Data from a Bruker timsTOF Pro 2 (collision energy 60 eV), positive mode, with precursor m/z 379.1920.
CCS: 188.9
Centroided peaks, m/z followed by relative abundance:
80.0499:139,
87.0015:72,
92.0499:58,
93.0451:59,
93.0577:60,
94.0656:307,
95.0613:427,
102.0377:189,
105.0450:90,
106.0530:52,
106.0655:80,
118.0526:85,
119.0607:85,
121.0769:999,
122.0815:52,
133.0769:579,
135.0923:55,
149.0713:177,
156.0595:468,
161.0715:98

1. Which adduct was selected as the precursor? [M+H]+
2. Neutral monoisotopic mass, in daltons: 378.1838
3. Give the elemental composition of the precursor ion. C17H27N6O2S+
4. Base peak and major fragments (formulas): 156.0595 C6H10N3S+; 133.0769 C8H9N2+; 121.0769 C7H9N2+; 95.0613 C5H7N2+; 94.0656 C6H8N+
5. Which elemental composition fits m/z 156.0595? C6H10N3S+
6. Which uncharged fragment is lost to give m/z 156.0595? C11H17N3O2
7. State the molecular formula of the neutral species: C17H26N6O2S
8. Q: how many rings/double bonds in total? 8
9. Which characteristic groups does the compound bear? lactam, methoxy, aniline nitrogen, pyrazole
10. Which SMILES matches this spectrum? C1(c2cnn(C)c2)C(CNc2nc(C(C)C)ns2)CC(=O)N1CCOC
